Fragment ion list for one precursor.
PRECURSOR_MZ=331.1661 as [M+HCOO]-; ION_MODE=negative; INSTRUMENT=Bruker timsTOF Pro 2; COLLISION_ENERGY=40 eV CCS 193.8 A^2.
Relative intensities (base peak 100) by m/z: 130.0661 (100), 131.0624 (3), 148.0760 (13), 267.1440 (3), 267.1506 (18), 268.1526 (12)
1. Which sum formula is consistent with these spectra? C17H22N2O2
2. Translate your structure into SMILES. O=C(NCC1CC=CCC1)NC1c2ccccc2CC1O
